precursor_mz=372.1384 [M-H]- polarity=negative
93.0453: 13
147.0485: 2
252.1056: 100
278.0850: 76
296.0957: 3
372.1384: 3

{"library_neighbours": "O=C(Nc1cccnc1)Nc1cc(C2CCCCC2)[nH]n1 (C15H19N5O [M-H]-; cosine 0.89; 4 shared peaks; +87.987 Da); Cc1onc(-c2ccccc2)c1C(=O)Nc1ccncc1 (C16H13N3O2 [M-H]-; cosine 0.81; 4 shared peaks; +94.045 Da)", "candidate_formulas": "C16H27ClF3NOS (+0.7 ppm), C22H19F4N (+0.8 ppm), C19H23N3O3S (-0.9 ppm), C11H25ClFN7O2S (-1.7 ppm); 41 CHNOPSFCl formulas within 5 ppm", "formula": "C19H23N3O3S", "fragments": "278.0850 C14H16NO3S-; 252.1056 C13H18NO2S-; 93.0453 C5H5N2-", "smiles": "c1cc(CS(=O)(=O)C2CCCCC2)cc(NC(=O)Nc2cccnc2)c1", "instrument": "Orbitrap ID-X", "collision_energy": "20% (normalized)"}
